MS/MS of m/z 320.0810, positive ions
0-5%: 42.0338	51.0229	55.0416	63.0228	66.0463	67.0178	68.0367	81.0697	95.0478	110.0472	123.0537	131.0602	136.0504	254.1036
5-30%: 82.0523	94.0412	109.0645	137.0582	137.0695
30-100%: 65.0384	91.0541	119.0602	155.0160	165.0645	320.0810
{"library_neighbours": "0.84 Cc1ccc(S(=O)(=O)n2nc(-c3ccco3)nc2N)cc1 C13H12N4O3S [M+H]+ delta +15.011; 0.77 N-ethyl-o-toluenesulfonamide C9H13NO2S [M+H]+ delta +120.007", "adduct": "[M+H]+", "candidate_formulas": "C13H13N5O3S (-0.6 ppm), C12H21Cl2F2NS (-0.8 ppm), C8H8F3N9O2 (-5.0 ppm); 34 CHNOPSFCl formulas within 5 ppm", "formula": "C13H13N5O3S", "smiles": "Cc1ccc(S(=O)(=O)Nc2nc3nc(C)cc(=O)n3[nH]2)cc1", "instrument": "Orbitrap ID-X, MSn scans merged into one pseudo-MS2", "collision_energy": "stepped or merged NCE 20/30/40/60"}
